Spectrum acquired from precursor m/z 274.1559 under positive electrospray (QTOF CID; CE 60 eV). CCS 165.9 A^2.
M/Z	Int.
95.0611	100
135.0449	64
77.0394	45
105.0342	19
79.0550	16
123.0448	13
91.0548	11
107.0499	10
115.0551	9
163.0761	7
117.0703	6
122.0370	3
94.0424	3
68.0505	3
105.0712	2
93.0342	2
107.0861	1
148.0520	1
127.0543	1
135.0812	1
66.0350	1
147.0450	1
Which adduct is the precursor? [M+H]+
Formula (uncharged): C15H19N3O2
Assign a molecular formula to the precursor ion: C15H20N3O2+
Is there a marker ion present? 91.0548 = benzyl/tropylium; 77.0394 = phenyl
Index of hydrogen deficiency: 8
What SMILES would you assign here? Cc1n[nH]cc1CNCc1cccc2c1OCCCO2
